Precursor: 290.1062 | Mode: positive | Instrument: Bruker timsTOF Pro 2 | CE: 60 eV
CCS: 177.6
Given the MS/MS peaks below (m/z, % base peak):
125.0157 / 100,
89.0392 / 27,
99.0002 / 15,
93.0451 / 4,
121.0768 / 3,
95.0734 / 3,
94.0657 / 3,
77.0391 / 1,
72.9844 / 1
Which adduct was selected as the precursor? [M+H]+. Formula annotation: C15H16ClN3O. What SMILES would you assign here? O=C(NCc1ccc(Cl)cc1)C1CCCc2[nH]ncc21.
